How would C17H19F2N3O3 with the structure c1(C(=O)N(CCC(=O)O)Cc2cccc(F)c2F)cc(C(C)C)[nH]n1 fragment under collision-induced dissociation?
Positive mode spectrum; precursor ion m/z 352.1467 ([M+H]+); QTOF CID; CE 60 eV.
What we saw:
{"peaks": {"94.053": 8, "101.021": 7, "107.030": 5, "122.048": 18, "127.036": [65, "C7H5F2+"], "137.072": 100}}
